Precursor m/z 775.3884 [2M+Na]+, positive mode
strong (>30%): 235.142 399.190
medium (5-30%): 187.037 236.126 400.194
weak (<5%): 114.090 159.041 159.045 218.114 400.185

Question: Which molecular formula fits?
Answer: C20H28N2O5
Question: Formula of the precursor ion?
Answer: C40H56N4NaO10+
Question: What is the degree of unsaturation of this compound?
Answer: 8
Question: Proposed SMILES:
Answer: COc1ccc(C(NC(=O)C2CCCN(C(=O)C(C)(C)C)C2)C(=O)O)cc1
Question: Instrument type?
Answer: Bruker timsTOF Pro 2
Question: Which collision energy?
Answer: 60 eV
Question: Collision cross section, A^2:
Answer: 281.4
